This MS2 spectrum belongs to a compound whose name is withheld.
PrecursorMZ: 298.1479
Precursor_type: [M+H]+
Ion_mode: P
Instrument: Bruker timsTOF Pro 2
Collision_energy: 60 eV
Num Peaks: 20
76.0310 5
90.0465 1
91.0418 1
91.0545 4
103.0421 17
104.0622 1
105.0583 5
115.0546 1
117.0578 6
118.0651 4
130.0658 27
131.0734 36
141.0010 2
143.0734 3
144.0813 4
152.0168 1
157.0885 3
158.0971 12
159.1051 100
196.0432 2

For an [M+H]+ ion, the uncharged species has mass 298.1479 - 1.0073 = 297.1406 Da.
Formula: C15H23NO3S, +2.6 ppm, RDBE 5 (one of 19 candidates at 10 ppm).
Interpreting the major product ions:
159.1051 C11H13N+, loss of C4H11O3S
158.0971 C11H12N+, loss of C4H12O3S
131.0734 C9H9N+, loss of C6H15O3S
130.0658 C9H8N+, loss of C6H16O3S
117.0578 C8H7N+, loss of C7H17O3S
103.0421 C7H5N+, loss of C8H19O3S
76.0310 C6H4+, loss of C9H20NO3S
Fragmentation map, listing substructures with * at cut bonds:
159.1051 *c1ccc(N2CCCC(*)C2)cc1
158.0971 *c1ccc(N2CCCC(*)C2)cc1
76.0310 *c1ccc(*)cc1
Output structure CCOC1CCCN(c2ccc(S(=O)(=O)CC)cc2)C1, formula C15H23NO3S.
